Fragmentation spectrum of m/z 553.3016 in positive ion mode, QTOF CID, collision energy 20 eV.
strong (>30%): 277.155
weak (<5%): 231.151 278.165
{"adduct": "[2M+H]+", "neutral_mass": "276.1474", "formula": "C15H20N2O3", "precursor_ion": "C30H41N4O6+", "fragments": "277.155 C15H21N2O3+", "smiles": "CCC(C(=O)O)N1CCc2c(cccc2NC(C)=O)C1"}
